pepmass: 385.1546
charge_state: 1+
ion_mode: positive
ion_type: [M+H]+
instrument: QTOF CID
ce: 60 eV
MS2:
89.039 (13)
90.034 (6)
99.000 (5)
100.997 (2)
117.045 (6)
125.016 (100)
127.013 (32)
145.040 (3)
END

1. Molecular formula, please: C19H21ClN6O
2. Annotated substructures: amide, tertiary amine, benzene ring, aryl chloride
3. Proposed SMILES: CN(C)CCN(Cc1ccc(Cl)cc1)C(=O)c1cccc(-n2cnnn2)c1
